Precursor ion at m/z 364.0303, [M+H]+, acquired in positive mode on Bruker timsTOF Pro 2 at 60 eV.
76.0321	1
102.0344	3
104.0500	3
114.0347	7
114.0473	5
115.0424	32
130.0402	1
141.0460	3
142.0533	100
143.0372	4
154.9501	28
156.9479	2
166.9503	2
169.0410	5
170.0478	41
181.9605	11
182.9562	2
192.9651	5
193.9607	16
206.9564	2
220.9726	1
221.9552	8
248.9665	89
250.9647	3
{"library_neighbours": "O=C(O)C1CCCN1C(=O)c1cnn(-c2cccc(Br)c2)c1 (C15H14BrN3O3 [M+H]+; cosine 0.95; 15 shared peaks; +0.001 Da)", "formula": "C15H14BrN3O3", "precursor_ion": "C15H15BrN3O3+", "fragments": "248.9665 C10H6BrN2O+, 170.0478 C10H6N2O+, 169.0410 C10H5N2O+, 154.9501 C6H4Br+, 142.0533 C9H6N2+", "rdbe": "10", "smiles": "O=C(O)C1CCN(C(=O)c2cnn(-c3cccc(Br)c3)c2)C1"}
